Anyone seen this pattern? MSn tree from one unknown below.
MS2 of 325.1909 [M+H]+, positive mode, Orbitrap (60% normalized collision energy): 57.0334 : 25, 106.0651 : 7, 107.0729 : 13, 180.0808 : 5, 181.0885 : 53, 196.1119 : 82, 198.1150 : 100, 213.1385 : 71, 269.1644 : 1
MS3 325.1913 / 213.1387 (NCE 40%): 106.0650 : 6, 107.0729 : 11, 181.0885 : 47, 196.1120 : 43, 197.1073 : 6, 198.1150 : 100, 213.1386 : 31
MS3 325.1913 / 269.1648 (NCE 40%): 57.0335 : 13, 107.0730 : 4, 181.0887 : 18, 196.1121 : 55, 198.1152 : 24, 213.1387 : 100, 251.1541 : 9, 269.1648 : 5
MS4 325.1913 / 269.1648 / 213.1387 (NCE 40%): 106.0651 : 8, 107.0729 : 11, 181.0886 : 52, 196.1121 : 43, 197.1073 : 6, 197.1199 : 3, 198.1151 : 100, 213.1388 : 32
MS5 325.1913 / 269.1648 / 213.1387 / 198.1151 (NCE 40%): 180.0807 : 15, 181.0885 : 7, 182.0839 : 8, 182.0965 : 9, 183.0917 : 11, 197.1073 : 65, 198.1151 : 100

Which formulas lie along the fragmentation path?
C20H25N2O2+, minus C6H8O2 gives C14H17N2+
C20H25N2O2+, minus C3H4O gives C17H21N2O+, minus C3H4O gives C14H17N2+, minus CH3 gives C13H14N2+
{"formula": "C20H24N2O2", "smiles": "CCC(=O)Nc1ccc(-c2ccc(NC(=O)CC)c(C)c2)cc1C"}
